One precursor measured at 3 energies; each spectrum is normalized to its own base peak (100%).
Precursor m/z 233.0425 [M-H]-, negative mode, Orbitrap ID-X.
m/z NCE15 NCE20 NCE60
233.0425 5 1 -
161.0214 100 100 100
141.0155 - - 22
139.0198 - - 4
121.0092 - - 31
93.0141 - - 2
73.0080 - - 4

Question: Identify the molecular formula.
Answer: C10H9F3O3
Question: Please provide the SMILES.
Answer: c1(C(F)(F)F)ccc(OC(C)C(=O)O)cc1
